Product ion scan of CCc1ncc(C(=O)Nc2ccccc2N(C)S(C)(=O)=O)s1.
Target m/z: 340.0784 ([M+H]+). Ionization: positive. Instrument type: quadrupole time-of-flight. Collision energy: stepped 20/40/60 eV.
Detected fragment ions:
99.014 17
112.022 10
113.030 42
114.037 89
119.061 30
121.076 7
140.017 16
147.056 14
148.063 100
173.072 6
206.052 10
228.114 5
244.091 15
260.086 25
261.093 56
340.079 97
